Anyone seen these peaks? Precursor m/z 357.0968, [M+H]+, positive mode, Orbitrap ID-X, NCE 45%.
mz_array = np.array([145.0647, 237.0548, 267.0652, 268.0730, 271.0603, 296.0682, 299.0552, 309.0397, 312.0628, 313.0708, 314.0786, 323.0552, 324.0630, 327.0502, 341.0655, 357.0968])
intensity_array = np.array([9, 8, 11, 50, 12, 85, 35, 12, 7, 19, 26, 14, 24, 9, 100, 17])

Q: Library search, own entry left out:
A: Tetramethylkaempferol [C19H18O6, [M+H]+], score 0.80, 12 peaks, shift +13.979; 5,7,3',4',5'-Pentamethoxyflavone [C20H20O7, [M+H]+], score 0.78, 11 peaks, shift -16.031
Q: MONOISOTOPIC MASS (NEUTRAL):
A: 356.0896
Q: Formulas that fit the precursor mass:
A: C19H16O7 (-0.2 ppm), C18H14F2N4S (-3.4 ppm), C12H18F6O3S (+4.0 ppm); 62 CHNOPSFCl formulas within 5 ppm
Q: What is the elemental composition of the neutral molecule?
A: C19H16O7
Q: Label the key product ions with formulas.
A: 341.0655 C18H13O7+, 296.0682 C17H12O5+, 268.0730 C16H12O4+
Q: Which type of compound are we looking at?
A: O-methylated flavonoids
Q: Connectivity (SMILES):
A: COc1ccc(-c2oc3cc4c(c(OC)c3c(=O)c2OC)OCO4)cc1
